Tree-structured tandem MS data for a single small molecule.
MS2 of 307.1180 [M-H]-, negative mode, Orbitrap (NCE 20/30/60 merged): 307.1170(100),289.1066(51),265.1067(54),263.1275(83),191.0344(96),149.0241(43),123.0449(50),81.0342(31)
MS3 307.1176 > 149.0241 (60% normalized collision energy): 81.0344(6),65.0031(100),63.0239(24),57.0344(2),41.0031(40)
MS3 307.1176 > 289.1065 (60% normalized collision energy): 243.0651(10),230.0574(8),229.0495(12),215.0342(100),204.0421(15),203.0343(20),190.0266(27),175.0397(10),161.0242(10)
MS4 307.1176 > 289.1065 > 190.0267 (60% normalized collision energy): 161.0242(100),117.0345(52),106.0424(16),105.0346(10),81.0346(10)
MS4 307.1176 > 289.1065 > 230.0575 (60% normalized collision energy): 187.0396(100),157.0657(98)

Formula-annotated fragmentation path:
C16H19O6- -(H2O)-> C16H17O5-
Q: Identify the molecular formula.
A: C16H20O6
Q: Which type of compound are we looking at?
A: Macrolides and analogues
Q: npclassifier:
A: Polyketides / Macrolides / Zearalenones
Q: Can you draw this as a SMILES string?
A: CC1CCCC(O)CC(=O)c2c(O)cc(O)cc2CC(=O)O1
Q: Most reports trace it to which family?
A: Pleosporaceae
